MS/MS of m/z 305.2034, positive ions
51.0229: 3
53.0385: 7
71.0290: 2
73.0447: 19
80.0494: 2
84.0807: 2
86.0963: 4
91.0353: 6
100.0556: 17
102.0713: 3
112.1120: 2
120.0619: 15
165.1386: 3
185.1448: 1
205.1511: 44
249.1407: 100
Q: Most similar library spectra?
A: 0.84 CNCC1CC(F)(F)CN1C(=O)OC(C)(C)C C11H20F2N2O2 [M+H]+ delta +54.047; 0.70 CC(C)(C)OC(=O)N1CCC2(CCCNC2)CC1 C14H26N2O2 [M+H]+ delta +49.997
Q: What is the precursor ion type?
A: [M+H]+
Q: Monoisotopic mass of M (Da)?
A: 304.1962
Q: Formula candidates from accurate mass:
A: C15H26F2N2O2 (-0.4 ppm), C18H25FN2O (+3.4 ppm), C18H28N2S (-3.9 ppm); 8 CHNOPSFCl formulas within 5 ppm
Q: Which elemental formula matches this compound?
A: C15H26F2N2O2
Q: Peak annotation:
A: 249.1407 C11H19F2N2O2+; 205.1511 C10H19F2N2+; 120.0619 C5H8F2N+; 100.0556 C5H7FN+; 91.0353 C4H5F2+; 86.0963 C5H12N+; 73.0447 C4H6F+; 53.0385 C4H5+
Q: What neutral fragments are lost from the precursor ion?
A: C4H8 (butene) to 249.1407, C5H8O2 (a Boc group, as isobutene + CO2) to 205.1511
Q: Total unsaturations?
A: 3
Q: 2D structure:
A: CC(C)(C)OC(=O)N1CCC(N2CCCCC2)C(F)(F)C1
Q: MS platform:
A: Orbitrap ID-X, MSn scans merged into one pseudo-MS2
Q: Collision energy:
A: NCE 20/30/40/60 merged
